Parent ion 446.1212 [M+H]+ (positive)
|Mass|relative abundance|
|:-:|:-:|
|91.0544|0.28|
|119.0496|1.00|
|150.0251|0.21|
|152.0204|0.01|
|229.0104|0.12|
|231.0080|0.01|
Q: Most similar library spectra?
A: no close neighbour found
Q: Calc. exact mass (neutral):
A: 445.1130
Q: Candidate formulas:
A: C19H28NO5PS2 (-1.6 ppm), C21H23N3O4S2 (+2.1 ppm), C24H19F4NOS (+3.5 ppm), C18H22Cl2F5N3 (+6.4 ppm), C18H25Cl2N5O2S (+7.5 ppm); 267 CHNOPSFCl formulas within 10 ppm
Q: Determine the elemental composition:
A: C21H23N3O4S2
Q: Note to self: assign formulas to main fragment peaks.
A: 150.0251 C7H6N2S+; 119.0496 C8H7O+; 91.0544 C7H7+
Q: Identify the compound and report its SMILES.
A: O=C(Nc1nc2ccc(S(C)(=O)=O)cc2s1)C(NC(=O)c1cccc(C)c1)C(C)C
Q: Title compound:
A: (2S)-N-(6-methanesulfonyl-1,3-benzothiazol-2-yl)-3-methyl-2-[(3-methylphenyl)formamido]butanamide
Q: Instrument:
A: Bruker timsTOF Pro 2
Q: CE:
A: 60 eV
Q: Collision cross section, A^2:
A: 217.8
